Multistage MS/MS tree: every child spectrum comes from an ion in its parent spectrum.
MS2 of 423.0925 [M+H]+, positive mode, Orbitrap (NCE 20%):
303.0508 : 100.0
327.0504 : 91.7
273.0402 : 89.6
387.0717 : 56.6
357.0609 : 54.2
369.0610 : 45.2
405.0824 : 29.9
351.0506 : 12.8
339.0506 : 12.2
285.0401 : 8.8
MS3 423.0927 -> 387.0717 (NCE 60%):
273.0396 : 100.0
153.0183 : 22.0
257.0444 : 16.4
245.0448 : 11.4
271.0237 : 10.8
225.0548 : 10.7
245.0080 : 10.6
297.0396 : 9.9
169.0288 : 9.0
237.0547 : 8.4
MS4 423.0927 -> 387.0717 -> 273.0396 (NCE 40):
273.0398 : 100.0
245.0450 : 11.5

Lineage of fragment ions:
C19H19O11+ -(H4O2)-> C19H15O9+ -(C5H6O3)-> C14H9O6+
Q: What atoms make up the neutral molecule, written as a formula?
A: C19H18O11
Q: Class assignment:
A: Organoheterocyclic compounds > Benzopyrans > 1-benzopyrans
Q: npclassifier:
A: Shikimates and Phenylpropanoids > Xanthones > Plant xanthones
Q: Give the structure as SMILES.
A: O=c1c2cc(O)c(O)cc2oc2cc(O)c(C3OC(CO)C(O)C(O)C3O)c(O)c12
Q: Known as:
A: Mangiferin
